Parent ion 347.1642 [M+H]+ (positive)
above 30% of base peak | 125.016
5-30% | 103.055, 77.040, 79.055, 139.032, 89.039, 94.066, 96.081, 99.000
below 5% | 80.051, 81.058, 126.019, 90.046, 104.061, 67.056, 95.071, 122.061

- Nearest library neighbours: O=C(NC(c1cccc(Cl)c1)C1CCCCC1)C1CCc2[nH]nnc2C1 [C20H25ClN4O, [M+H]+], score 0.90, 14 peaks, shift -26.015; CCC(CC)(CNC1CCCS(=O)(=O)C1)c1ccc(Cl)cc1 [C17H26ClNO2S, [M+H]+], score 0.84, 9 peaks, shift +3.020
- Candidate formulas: C11H22F4N6S (+1.9 ppm), C16H28ClN2O2P (-2.2 ppm), C18H23ClN4O (+2.6 ppm), C19H18N6O (+7.8 ppm), C11H28FN4O3PS (-10.0 ppm); 65 CHNOPSFCl formulas within 10 ppm
- State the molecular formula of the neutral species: C18H23ClN4O
- Deduced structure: CC(C)(CNC(=O)C1CCc2[nH]nnc2C1)Cc1cccc(Cl)c1
- Molecule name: N-[3-(3-chlorophenyl)-2,2-dimethylpropyl]-4,5,6,7-tetrahydro-1H-1,2,3-benzotriazole-5-carboxamide
- Instrument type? Bruker timsTOF Pro 2
- Energy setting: 60 eV
- CCS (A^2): 179.4
